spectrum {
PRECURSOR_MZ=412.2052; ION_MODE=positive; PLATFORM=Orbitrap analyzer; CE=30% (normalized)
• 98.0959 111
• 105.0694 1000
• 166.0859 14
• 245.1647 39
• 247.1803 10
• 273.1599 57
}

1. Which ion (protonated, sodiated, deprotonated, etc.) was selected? [M+H]+
2. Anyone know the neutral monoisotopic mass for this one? 411.1980
3. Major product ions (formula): 273.1599 C16H21N2O2+, 245.1647 C15H21N2O+, 105.0694 C8H9+, 98.0959 C6H12N+
4. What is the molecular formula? C23H29N3O2S
5. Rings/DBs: 11
6. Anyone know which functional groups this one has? amide, urea, thioether, benzene ring, piperidine
7. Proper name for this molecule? 3-METHYL-N3-[(4-METHYLPHENYL)METHYL]-N1-[3-(METHYLSULFANYL)PHENYL]PIPERIDINE-1,3-DICARBOXAMIDE
8. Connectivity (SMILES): CSc1cccc(NC(=O)N2CCCC(C)(C(=O)NCc3ccc(C)cc3)C2)c1
